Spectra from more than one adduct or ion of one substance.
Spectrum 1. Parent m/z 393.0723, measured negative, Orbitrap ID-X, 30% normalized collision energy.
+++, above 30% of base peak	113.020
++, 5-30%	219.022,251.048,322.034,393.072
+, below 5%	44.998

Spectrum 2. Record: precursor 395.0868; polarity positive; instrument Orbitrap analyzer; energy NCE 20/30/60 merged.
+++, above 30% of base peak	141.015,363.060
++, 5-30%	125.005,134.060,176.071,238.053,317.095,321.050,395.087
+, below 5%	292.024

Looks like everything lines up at 394.0796 from 393.0723 as [M-H]-; 394.0795 from 395.0868 as [M+H]+ neutral.
What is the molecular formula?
C18H16F2N2O4S
Q: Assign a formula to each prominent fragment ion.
from the [M-H]- precursor, 113.020 C6H3F2-; 44.998 CHO2-
Inferred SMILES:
COC(=O)c1c(NC(=O)c2c(F)cccc2F)sc2c1CCN(C(C)=O)C2
